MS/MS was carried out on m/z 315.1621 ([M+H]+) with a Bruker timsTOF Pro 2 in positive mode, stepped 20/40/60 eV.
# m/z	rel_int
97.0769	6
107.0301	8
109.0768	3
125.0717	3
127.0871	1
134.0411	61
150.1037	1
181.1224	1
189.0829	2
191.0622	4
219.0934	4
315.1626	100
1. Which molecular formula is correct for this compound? C17H19FN4O
2. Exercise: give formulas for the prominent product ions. 219.0934 C12H12FN2O+; 191.0622 C10H8FN2O+; 134.0411 C8H5FN+; 107.0301 C7H4F+; 97.0769 C5H9N2+
3. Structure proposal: Cc1nn(C)cc1C1OCCC1NCc1cc(C#N)ccc1F
